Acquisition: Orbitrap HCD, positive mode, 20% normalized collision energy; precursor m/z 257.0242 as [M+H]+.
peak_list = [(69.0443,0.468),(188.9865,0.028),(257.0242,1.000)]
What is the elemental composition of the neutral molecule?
C11H10Cl2N2O
Top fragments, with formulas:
69.0443 C3H5N2+
Deduced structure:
OC(Cn1ccnc1)c1ccc(Cl)cc1Cl
